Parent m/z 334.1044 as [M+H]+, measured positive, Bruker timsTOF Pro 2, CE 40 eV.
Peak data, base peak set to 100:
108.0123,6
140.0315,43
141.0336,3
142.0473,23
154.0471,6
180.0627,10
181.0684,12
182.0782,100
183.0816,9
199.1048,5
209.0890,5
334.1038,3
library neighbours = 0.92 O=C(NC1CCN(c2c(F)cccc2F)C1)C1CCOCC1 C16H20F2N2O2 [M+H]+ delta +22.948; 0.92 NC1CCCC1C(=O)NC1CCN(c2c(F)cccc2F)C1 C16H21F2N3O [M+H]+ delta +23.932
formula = C13H17F2N3O3S
rdbe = 6
smiles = CS(=O)(=O)NCC(=O)NC1CCN(c2ccc(F)cc2F)C1
